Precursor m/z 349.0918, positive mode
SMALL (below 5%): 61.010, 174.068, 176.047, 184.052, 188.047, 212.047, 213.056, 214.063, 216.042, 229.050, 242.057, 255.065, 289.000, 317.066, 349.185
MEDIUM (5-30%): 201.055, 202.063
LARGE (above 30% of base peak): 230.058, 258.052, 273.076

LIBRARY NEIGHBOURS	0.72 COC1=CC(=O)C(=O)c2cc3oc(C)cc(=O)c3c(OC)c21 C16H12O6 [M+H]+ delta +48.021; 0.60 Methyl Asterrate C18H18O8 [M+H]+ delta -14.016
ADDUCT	[M+H]+
FORMULA	C17H16O8
SMILES	COC(=O)c1c(O)cc(C)cc1Oc1c(OC)cc(O)cc1C(=O)O
INSTRUMENT	Orbitrap ID-X
COLLISION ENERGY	merged NCE 20/30/60
